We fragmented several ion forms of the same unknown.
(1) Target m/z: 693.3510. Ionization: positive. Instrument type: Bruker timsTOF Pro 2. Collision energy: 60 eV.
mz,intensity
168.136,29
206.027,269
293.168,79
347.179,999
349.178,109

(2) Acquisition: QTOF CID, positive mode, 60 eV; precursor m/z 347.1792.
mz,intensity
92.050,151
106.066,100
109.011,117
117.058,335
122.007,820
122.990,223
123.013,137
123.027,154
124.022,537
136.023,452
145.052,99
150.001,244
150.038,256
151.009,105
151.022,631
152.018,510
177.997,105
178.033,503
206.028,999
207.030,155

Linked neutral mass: 346.1719 from 693.3510 as [2M+H]+, 346.1719 from 347.1792 as [M+H]+
formula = C19H26N2O2S
fragments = from the [M+H]+ precursor, 206.028 C10H8NO2S+, 152.018 C7H6NOS+, 151.022 C8H7OS+, 124.022 C6H6NS+, 122.007 C6H4NS+
smiles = CCCC1CCCN(C(=O)c2ccc3c(c2)NC(=O)CCS3)CC1
